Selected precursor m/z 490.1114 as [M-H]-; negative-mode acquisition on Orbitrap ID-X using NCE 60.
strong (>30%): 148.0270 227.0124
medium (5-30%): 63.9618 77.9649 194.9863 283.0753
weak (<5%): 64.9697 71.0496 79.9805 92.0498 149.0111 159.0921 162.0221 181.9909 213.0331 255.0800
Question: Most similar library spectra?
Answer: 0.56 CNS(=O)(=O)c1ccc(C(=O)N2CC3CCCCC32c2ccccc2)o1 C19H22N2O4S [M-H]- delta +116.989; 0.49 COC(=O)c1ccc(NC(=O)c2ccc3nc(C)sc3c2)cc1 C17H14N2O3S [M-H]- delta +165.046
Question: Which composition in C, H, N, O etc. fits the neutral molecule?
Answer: C22H25N3O6S2
Question: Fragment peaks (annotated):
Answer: 283.0753 C12H15N2O4S-, 255.0800 C11H15N2O3S-, 227.0124 C8H7N2O4S-, 181.9909 C7H4NO3S-, 77.9649 NO2S-, 71.0496 C4H7O-, 63.9618 O2S-
Question: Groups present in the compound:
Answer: lactam, methoxy, sulfonamide, benzene ring, indole
Question: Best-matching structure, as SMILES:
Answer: COc1ccc(N2C(=O)C(C)(C)CS2(=O)=O)cc1S(=O)(=O)NCCc1c[nH]c2ccccc12
